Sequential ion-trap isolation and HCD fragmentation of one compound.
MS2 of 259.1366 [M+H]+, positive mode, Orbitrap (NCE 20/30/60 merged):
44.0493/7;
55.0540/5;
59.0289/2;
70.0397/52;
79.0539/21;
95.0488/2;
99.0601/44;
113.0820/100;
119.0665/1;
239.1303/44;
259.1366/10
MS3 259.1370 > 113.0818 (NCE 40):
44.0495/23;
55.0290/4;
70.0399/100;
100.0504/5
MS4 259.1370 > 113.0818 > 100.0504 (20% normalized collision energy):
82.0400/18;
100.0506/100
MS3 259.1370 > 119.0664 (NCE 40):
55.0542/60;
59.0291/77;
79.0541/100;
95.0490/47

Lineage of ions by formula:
C11H17F2N4O+ -(C7H8F2O)-> C4H9N4+
C11H17F2N4O+ -(C5H8N4O)-> C6H9F2+
- Which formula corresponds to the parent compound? C11H16F2N4O
- Translate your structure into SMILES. CN(Cc1ncn[nH]1)C(=O)C1CCC(F)(F)CC1
